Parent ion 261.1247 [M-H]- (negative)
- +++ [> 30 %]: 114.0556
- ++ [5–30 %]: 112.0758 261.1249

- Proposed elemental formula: C14H18N2O3
- Single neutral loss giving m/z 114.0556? C9H9NO
- Elucidated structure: O=C(O)C1CCCN1C(=O)CCCc1ccccn1
- Name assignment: 1-[4-(pyridin-2-yl)butanoyl]pyrrolidine-2-carboxylic acid
- MS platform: Bruker timsTOF Pro 2
- Which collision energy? 20 eV
- CCS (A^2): 161.2
